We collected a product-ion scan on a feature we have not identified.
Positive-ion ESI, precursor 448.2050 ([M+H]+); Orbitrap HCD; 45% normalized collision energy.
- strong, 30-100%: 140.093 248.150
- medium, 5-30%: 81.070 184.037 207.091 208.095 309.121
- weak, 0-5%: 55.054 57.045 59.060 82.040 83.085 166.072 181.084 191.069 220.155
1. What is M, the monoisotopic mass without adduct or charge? 447.1994
2. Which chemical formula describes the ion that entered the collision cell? C21H25F3N7O+
3. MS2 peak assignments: 248.150 C12H18N5O+, 184.037 C9H5F3N+, 140.093 C5H10N5+
4. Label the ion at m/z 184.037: C9H5F3N+
5. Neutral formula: C21H24F3N7O
6. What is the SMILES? CNc1nc(C)nc(NC2CCCC(C(=O)NCc3ccc(C#N)cc3C(F)(F)F)C2)n1
